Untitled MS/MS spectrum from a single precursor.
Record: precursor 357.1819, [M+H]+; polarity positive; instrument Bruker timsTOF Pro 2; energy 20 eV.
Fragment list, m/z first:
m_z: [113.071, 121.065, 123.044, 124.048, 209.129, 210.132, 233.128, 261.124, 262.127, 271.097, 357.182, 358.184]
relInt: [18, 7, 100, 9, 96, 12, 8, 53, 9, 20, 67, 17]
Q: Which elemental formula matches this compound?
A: C20H24N2O4
Q: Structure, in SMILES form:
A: COc1cccc(CC(=O)N2CCN(C(=O)c3oc(C)cc3C)CC2)c1
